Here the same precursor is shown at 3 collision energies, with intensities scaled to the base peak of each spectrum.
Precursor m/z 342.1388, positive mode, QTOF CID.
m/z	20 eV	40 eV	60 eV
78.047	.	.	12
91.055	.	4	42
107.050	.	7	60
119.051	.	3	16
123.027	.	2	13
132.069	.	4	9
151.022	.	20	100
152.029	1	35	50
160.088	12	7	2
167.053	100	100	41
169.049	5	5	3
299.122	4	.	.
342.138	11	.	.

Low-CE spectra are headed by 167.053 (C9H11OS+); high-CE spectra are headed by 151.022 (C8H7OS+).
adduct	[M+H]+
fragments	167.053 C9H11OS+, 151.022 C8H7OS+, 123.027 C7H7S+, 119.051 C8H7O+, 107.050 C7H7O+, 91.055 C7H7+, 78.047 C6H6+
formula	C17H19N5OS
smiles	COc1cc(CNc2cccc(-n3nnnc3C)c2)ccc1SC
name	N-{[3-methoxy-4-(methylsulfanyl)phenyl]methyl}-3-(5-methyl-1H-1,2,3,4-tetrazol-1-yl)aniline
